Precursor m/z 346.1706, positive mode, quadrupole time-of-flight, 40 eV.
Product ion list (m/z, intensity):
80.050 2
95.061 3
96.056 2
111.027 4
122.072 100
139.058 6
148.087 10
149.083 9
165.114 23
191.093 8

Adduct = [M+H]+
Precursor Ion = C17H24N5OS+
Formula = C17H23N5OS
Rdbe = 9
Smiles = Cc1ccc(CC(C)NC(=O)N2CCN(c3ncccn3)CC2)s1
